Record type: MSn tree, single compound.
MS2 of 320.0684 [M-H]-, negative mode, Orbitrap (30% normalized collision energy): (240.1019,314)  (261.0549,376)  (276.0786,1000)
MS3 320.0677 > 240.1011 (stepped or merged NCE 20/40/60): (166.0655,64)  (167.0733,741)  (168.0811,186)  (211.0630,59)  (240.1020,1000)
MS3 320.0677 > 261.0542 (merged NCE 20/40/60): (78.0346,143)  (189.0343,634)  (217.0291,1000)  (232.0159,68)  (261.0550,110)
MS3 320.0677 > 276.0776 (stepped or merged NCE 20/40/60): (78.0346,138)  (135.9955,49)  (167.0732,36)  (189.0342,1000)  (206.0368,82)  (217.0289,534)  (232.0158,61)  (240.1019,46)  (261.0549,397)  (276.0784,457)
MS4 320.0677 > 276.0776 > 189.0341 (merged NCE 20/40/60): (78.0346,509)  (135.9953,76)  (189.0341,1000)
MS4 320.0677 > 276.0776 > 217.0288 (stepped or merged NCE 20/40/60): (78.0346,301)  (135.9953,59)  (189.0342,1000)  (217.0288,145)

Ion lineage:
C16H15ClNO4- -(CHClO2)-> C15H14NO2-
C16H15ClNO4- -(C2H3O2)-> C14H12ClNO2-
C16H15ClNO4- -(CO2)-> C15H15ClNO2-
formula	C16H16ClNO4
smiles	c1cc(Cl)cc(-c2cc(C(=O)OCC)c(C)n2C)c1C(=O)O
